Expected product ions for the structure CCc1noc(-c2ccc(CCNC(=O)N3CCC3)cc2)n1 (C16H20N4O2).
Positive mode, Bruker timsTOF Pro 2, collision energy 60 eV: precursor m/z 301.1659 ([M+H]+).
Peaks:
Mass;I(rel);Ion
69.009;12;C2HN2O+
77.039;58;C6H5+
90.046;2;C7H6+
91.055;7;C7H7+
102.047;5;C8H6+
103.055;100;C8H7+
118.042;2;
118.066;5;C8H8N+
128.051;4;C9H6N+
130.066;4;C9H8N+
131.050;29;C9H7O+
CCS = 177.8
